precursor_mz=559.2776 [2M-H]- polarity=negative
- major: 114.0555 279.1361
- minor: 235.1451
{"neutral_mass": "280.1423", "formula": "C14H20N2O4", "name": "1-[2-(3,5-diethyl-1,2-oxazol-4-yl)acetyl]pyrrolidine-3-carboxylic acid", "smiles": "CCc1noc(CC)c1CC(=O)N1CCC(C(=O)O)C1", "instrument": "Bruker timsTOF Pro 2", "collision_energy": "stepped 20/40/60 eV", "ccs": "234.9"}
